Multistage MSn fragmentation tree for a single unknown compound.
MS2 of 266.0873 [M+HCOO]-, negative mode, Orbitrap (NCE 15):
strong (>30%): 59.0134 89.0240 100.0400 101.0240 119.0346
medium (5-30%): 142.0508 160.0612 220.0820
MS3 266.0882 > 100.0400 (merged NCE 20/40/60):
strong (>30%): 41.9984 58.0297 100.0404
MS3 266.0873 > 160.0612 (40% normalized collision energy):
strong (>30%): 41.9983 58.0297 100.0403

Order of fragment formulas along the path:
C9H16NO8- -(C5H10O6)-> C4H6NO2-
C9H16NO8- -(C3H6O4)-> C6H10NO4-
{"formula": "C8H15NO6", "class": "Carbohydrates and carbohydrate conjugates", "smiles": "CC(=O)NC1C(O)OC(CO)C(O)C1O"}
